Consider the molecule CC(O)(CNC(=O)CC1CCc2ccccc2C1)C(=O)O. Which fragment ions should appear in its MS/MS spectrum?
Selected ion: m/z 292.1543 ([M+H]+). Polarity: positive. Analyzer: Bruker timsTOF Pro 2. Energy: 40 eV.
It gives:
74.061|78;120.066|61;127.054|31;128.062|88;129.070|1000
